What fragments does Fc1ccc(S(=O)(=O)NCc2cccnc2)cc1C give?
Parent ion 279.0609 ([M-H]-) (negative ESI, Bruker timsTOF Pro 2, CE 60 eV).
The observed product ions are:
large (above 30% of base peak): 78.034 [C5H4N-], 109.045, 63.962 [O2S-]. medium (5-30%): 125.042, 64.970 [HO2S-], 89.036, 173.009 [C7H6FO2S-].
CCS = 164.0
